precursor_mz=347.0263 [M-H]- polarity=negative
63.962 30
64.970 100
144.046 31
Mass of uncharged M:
348.0335
Molecular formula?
C16H13ClN2O3S
Best-matching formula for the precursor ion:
C16H12ClN2O3S-
Inferred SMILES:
O=S(=O)(NCc1cncc(-c2ccco2)c1)c1ccccc1Cl
Which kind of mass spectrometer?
Orbitrap ID-X
Which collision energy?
60% (normalized)
